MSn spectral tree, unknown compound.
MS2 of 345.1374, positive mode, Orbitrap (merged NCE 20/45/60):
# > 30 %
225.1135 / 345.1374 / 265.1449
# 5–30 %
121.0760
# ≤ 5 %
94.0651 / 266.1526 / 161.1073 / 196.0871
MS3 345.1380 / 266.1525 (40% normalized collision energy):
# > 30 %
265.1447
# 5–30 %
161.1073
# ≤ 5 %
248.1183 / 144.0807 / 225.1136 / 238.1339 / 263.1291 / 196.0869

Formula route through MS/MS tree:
C17H21N4O2S+, minus CH3O2S gives C16H18N4+
{"adduct": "[M+H]+", "formula": "C17H20N4O2S", "smiles": "CS(=O)(=O)C1CCN(c2nc(-c3cccnc3)nc3c2CCC3)C1"}
